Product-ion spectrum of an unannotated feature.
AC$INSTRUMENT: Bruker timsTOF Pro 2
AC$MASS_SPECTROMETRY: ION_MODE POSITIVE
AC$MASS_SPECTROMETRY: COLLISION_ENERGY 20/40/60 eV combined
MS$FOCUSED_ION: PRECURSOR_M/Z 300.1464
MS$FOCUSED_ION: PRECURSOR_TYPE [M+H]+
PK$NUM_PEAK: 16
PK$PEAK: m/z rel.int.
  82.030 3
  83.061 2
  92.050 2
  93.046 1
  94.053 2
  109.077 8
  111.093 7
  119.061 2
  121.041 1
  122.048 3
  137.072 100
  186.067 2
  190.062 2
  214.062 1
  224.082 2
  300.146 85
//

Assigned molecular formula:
C15H17N5O2
Canonical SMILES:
CCc1nn(C)cc1C(=O)Nc1cn(C)nc1-c1ccco1
